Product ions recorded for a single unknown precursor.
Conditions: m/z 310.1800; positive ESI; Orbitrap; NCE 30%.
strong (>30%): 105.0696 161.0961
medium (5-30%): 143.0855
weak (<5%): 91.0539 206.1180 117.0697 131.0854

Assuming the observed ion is [M+H]+, M is 310.1800 - 1.0073 = 309.1727 Da.
Accurate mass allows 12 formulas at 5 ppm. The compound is C20H23NO2 (-0.5 ppm, 10 rings plus double bonds).
Key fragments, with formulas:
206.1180 C12H16NO2+, loss of C8H8
161.0961 C11H13O+, loss of C9H11NO
143.0855 C11H11+, loss of C9H13NO2
117.0697 C9H9+, loss of C11H15NO2
105.0696 C8H9+, loss of C12H15NO2
91.0539 C7H7+, loss of C13H17NO2; benzyl/tropylium
Give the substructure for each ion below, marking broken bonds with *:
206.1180 *NC(=O)C1(c2ccccc2)CCOCC1
161.0961 *C1(c2ccccc2)CCOCC1
105.0696 *C(C)c1ccccc1
91.0539 *C(*)c1ccccc1
So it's CC(NC(=O)C1(c2ccccc2)CCOCC1)c1ccccc1, which fits C20H23NO2.
